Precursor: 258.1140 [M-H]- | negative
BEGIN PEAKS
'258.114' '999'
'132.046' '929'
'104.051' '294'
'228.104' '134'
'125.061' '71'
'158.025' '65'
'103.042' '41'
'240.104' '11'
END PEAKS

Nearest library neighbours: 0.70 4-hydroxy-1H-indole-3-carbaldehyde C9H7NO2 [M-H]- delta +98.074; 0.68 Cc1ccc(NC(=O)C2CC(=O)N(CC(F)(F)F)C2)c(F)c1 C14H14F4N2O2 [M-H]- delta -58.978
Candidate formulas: C15H17NO3 (+1.7 ppm), C10H20F3NOS (-1.9 ppm), C13H19F2NS (+2.5 ppm), C9H18N5O2P (+5.7 ppm), C9H19F2NO5 (-7.1 ppm); 13 CHNOPSFCl formulas within 10 ppm
What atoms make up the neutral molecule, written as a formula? C15H17NO3
Exercise: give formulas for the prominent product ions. 228.104 C14H14NO2-; 158.025 C9H4NO2-; 132.046 C8H6NO-; 125.061 C7H9O2-; 104.051 C7H6N-
Assigned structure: O=C(Nc1ccc2ccoc2c1)C1CCCOCC1
Instrument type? Bruker timsTOF Pro 2
Collision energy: stepped 20/40/60 eV
CCS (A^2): 164.0
